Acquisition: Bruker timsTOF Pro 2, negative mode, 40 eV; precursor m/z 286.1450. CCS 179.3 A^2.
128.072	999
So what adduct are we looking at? [M-H]-. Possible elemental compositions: C8H23FN5O3P (+0.1 ppm), C17H21NO3 (+0.5 ppm), C7H19F2N7O3 (+1.9 ppm), C12H24F3NOS (-2.8 ppm), C11H23F2NO5 (-7.5 ppm); 17 CHNOPSFCl formulas within 10 ppm. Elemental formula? C17H21NO3. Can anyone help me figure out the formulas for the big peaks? 128.072 C6H10NO2-. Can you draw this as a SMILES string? O=C(Cc1ccc2c(c1)CCC2)NC1(C(=O)O)CCCC1.
